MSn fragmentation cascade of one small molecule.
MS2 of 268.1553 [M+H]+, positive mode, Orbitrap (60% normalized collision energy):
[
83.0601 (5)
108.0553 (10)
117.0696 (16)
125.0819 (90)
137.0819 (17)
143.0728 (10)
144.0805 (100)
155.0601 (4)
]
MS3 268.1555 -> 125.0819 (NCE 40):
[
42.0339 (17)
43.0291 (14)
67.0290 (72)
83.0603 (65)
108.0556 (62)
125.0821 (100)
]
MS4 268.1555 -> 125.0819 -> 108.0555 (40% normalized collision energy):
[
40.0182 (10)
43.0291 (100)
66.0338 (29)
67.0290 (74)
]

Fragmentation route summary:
C15H18N5+ -(C10H9N)-> C5H9N4+ -(H3N)-> C5H6N3+
{"formula": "C15H17N5", "smiles": "Cc1cc(N)nc(NCCc2c[nH]c3ccccc23)n1"}
